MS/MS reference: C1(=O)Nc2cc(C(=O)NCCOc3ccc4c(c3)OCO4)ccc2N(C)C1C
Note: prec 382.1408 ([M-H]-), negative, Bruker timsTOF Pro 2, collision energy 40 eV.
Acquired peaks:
108.0217 (8), 109.0302 (5, C6H5O2-), 124.0160 (5), 137.0242 (10, C7H5O3-), 196.0877 (7), 214.0624 (41, C11H8N3O2-), 214.0987 (12, C12H12N3O-), 224.0829 (5), 226.0979 (8, C13H12N3O-), 229.0854 (7), 244.1096 (100, C13H14N3O2-), 352.0934 (6, C18H14N3O5-)
CCS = 186.4
